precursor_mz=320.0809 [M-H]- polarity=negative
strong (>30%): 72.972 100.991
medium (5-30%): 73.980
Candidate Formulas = C8H15F4N5O2S (-0.3 ppm), C15H16ClN3O3 (+0.5 ppm), C16H19NO2S2 (+7.6 ppm); 65 CHNOPSFCl formulas within 10 ppm
Formula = C15H16ClN3O3
Fragments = 100.991 C3H2ClN2-
Rdbe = 9
Smiles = CCn1ncc(Cl)c1C(=O)NCCc1ccc(C(=O)O)cc1
Instrument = Bruker timsTOF Pro 2
Collision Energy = 60 eV
Ccs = 196.2
